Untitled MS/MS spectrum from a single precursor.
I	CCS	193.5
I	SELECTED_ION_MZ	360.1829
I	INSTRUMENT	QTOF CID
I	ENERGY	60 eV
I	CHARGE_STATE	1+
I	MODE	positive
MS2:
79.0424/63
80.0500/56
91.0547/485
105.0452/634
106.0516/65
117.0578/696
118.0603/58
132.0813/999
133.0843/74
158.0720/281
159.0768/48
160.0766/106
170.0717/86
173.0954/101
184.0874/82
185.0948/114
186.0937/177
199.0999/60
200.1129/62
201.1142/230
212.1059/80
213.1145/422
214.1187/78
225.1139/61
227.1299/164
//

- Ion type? [M+H]+
- What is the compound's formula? C21H21N5O
- What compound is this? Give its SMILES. CCc1cc(NCCN2C(=O)Cc3ccccc32)nc(-c2ccncc2)n1
